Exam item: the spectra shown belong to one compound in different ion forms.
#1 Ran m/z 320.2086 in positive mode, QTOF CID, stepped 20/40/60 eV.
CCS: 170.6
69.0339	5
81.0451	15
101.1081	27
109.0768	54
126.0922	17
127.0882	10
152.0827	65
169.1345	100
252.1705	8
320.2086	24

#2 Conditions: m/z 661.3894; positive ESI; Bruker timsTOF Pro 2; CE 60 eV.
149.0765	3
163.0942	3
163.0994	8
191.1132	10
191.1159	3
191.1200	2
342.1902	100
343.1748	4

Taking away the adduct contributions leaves 319.2013 from 320.2086 as [M+H]+, 319.2001 from 661.3894 as [2M+Na]+.
Q: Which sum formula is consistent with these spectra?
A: C16H25N5O2
Q: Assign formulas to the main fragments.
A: from the [2M+Na]+ precursor, 342.1902 C16H25N5NaO2+; 163.0994 C8H11N4+
Q: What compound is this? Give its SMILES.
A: O=C(NCCCn1cccn1)N1CCCN(C(=O)C2CC2)CC1
